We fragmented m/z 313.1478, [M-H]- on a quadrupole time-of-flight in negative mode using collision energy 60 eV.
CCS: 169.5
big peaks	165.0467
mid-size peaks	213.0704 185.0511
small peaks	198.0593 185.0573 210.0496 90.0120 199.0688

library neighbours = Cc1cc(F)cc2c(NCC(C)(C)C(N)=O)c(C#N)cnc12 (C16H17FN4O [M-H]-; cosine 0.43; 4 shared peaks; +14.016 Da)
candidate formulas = C19H23ClN2 (+0.3 ppm), C17H19FN4O (+2.5 ppm), C13H27FO5S (-4.0 ppm), C12H25F2N2O3P (-6.4 ppm), C14H29ClFO2P (-8.6 ppm); 34 CHNOPSFCl formulas within 10 ppm
formula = C17H19FN4O
precursor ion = C17H18FN4O-
fragments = 185.0511 C11H6FN2-
rdbe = 10
smiles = Cc1cc(F)cc2c(N(C)CC(=O)NC(C)C)c(C#N)cnc12
